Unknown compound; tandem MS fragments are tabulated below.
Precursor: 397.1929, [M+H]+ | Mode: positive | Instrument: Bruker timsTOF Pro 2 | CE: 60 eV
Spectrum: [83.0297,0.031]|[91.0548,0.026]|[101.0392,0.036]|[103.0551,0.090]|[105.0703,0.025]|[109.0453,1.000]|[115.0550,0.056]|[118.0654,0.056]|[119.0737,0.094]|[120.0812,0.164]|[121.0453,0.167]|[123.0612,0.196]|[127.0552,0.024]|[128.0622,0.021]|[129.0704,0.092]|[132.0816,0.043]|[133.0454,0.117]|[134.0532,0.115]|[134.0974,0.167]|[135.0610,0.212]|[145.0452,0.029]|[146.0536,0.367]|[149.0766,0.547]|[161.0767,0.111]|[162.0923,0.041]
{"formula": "C23H25FN2O3", "smiles": "Cc1ccc(N2CCN(C(=O)C3(c4cccc(F)c4)CCOCC3)CC2=O)cc1"}
